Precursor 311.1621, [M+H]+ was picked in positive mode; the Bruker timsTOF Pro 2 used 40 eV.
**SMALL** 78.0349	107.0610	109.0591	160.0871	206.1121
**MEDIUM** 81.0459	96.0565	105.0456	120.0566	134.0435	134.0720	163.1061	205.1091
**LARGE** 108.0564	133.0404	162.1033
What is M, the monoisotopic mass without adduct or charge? 310.1542. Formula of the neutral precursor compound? C16H18N6O. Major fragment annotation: 205.1091 C10H13N4O+, 162.1033 C9H12N3+, 134.0720 C7H8N3+, 133.0404 C7H5N2O+, 108.0564 C5H6N3+. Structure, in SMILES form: Cn1cc(C#N)cc1C(=O)NCC1CCCN1c1cccnn1. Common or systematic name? 4-cyano-1-methyl-N-{[1-(pyridazin-3-yl)pyrrolidin-2-yl]methyl}-1H-pyrrole-2-carboxamide.
